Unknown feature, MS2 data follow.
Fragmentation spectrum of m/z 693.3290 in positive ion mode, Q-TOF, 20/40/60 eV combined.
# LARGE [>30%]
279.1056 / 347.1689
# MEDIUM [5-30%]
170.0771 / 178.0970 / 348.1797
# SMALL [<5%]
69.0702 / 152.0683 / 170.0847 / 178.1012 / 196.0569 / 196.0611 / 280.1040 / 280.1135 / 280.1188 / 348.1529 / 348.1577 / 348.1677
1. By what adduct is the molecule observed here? [2M+H]+
2. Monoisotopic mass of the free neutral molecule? 346.1617
3. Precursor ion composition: C30H43F6N8O4+
4. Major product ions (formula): 347.1689 C15H22F3N4O2+, 279.1056 C13H13F2N4O+, 178.0970 C9H12N3O+
5. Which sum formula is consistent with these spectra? C15H21F3N4O2
6. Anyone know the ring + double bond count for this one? 6
7. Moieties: alcohol, urea, piperidine, pyrazole, trifluoromethyl
8. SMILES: CC(C1CC1)n1cc(NC(=O)N2CCC(O)(C(F)(F)F)CC2)cn1
9. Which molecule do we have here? N-[1-(1-cyclopropylethyl)-1H-pyrazol-4-yl]-4-hydroxy-4-(trifluoromethyl)piperidine-1-carboxamide
